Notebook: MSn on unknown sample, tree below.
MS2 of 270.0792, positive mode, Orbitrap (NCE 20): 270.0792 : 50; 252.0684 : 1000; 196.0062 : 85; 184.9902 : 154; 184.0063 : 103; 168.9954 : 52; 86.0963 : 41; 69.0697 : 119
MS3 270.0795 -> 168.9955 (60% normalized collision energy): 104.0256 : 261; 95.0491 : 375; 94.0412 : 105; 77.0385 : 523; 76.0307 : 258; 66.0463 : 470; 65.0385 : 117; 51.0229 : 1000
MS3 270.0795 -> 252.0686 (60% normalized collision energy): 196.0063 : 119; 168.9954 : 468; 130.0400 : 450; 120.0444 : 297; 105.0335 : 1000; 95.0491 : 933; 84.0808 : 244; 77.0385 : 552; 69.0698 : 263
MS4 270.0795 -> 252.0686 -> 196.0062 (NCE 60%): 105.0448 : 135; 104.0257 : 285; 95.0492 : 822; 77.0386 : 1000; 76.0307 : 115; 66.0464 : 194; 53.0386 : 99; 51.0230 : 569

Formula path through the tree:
C12H16NO4S+ -(C5H11NO)-> C7H5O3S+
C12H16NO4S+ -(H2O)-> C12H14NO3S+ -(C4H8)-> C8H6NO3S+
How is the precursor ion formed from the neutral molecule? [M+H]+. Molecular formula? C12H15NO4S. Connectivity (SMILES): O=C(O)c1ccccc1S(=O)(=O)N1CCCCC1.
